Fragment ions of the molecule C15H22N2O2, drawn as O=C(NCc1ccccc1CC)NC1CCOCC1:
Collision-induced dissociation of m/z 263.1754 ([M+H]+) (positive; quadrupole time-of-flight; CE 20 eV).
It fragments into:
SHORT (0-5%): m/z 263.1762
MEDIUM (5-30%): m/z 85.0661 119.0865
TALL (30-100%): m/z 102.0923
